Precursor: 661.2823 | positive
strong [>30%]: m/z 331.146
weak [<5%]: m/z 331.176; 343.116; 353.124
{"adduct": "[2M+H]+", "formula": "C18H19FN2O3", "instrument": "Bruker timsTOF Pro 2", "collision_energy": "20 eV", "ccs": "255.9"}
